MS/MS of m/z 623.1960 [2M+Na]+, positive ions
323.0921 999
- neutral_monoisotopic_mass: 300.1023
- Formula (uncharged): C15H13FN4O2
- Which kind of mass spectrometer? Bruker timsTOF Pro 2
- Which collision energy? 20 eV
- Collision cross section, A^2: 233.3
